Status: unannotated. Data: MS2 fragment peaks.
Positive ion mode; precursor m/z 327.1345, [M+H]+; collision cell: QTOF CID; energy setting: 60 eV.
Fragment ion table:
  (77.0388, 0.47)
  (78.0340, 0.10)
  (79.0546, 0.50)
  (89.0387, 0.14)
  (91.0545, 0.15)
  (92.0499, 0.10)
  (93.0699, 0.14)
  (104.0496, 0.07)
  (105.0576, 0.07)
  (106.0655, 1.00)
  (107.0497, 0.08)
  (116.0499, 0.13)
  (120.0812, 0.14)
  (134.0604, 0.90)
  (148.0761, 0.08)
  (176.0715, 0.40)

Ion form [M+H]+; neutral M computed as 327.1345 - 1.0073 = 326.1272.
Candidate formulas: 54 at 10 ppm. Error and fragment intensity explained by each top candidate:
C11H18N8O2S -0.4 ppm, 100%
C18H18N2O4 +1.7 ppm, 100%
C15H19FN2O5 -1.8 ppm, 100%
Rather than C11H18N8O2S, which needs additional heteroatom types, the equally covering C18H18N2O4 is selected (+1.7 ppm, RDBE 11).
Top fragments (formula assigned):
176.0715 C10H10NO2+, loss of C8H9NO2
134.0604 C8H8NO+, loss of C10H11NO3
120.0812 C8H10N+, loss of C10H9NO4
106.0655 C7H8N+, loss of C11H11NO4
93.0699 C7H9+, loss of C11H10N2O4
91.0545 C7H7+, loss of C11H12N2O4; benzyl/tropylium
89.0387 C7H5+, loss of C11H14N2O4
79.0546 C6H7+, loss of C12H12N2O4
77.0388 C6H5+, loss of C12H14N2O4; phenyl
Suggested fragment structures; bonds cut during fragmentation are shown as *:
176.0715 *C(=O)c1cc2c([nH]c1=O)CCCC2
134.0604 *Cc1cccc(C(N)=O)c1
93.0699 *Cc1cccc(*)c1
91.0545 *Cc1cccc(*)c1
Identification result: (3-carbamoylphenyl)methyl 2-oxo-1,2,5,6,7,8-hexahydroquinoline-3-carboxylate (C18H18N2O4) with SMILES NC(=O)c1cccc(COC(=O)c2cc3c([nH]c2=O)CCCC3)c1.
